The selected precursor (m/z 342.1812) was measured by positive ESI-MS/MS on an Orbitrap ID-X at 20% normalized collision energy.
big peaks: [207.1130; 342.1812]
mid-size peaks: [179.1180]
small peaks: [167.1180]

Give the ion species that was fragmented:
[M+H]+
Neutral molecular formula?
C19H23N3O3
Which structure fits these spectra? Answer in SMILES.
N(C(=O)Cn1c(C)nc(C(C)(C)C)cc1=O)c1cccc(C(C)=O)c1
